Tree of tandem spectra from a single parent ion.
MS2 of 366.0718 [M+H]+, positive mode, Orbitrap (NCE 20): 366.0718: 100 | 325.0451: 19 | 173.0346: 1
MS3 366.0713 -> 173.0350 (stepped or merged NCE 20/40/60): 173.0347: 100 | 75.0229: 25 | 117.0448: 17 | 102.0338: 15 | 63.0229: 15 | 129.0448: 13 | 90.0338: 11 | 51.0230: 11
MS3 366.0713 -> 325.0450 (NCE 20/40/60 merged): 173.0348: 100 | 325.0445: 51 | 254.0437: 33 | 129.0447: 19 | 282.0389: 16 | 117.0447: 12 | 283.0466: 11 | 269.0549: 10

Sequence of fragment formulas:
C19H13FN3O2S+ -(C10H8FNS)-> C9H5N2O2+
C19H13FN3O2S+ -(C2H3N)-> C17H10FN2O2S+
Formula: C19H12FN3O2S
Smiles: O=c1[nH]c2cc3c(cc2o1)C(c1cc2c(F)cccc2s1)=NN=C(C)C3
Name: Afizagabar
